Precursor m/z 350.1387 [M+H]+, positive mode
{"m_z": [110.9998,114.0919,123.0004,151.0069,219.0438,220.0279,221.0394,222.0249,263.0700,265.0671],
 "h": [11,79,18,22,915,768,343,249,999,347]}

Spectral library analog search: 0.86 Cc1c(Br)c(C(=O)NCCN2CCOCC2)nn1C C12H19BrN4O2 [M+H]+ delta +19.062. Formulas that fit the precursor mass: C11H23ClF3N5S (-0.2 ppm), C16H20ClN5O2 (+2.5 ppm), C22H20FNS (+3.9 ppm), C11H20ClF4N5O (+6.2 ppm); 72 CHNOPSFCl formulas within 10 ppm. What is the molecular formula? C16H20ClN5O2. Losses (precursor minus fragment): C4H9NO (morpholine) to 263.0700. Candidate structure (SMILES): c1(C(=O)NCCN2CCOCC2)nn(-c2cccc(Cl)c2)nc1C. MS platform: Bruker timsTOF Pro 2. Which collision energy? 40 eV. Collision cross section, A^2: 189.4.
